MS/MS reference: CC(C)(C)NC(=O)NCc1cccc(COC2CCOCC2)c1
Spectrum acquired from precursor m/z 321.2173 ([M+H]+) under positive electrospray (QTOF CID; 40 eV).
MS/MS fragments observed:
strong (>30%): 120.0810 163.0869
medium (5-30%): 91.0541 105.0698 134.0598 146.0605
weak (<5%): 77.0387 93.0698 103.0547 119.0731 121.0649
CCS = 176.1
